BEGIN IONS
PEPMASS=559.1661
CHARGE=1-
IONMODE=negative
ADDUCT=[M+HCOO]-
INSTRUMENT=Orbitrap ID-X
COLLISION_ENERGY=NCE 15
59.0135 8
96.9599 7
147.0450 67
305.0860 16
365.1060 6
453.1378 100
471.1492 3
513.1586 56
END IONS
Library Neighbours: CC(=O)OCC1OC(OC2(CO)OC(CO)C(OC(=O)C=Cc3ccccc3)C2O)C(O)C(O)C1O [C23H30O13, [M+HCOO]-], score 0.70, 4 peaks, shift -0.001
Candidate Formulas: C17H28F6N4O5S (-1.1 ppm), C23H30O13 (-1.4 ppm), C16H27FN6O12 (+1.6 ppm), C24H33F2N2O2PS2 (-2.0 ppm); 234 CHNOPSFCl formulas within 5 ppm
Formula: C23H30O13
Diagnostic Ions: 59.0135 = acetate or sugar cross-ring ion
Class: Cinnamic acids and derivatives / Cinnamic acid esters
Smiles: CC(=O)OC1C(CO)OC(CO)(OC2OC(COC(=O)C=Cc3ccccc3)C(O)C(O)C2O)C1O
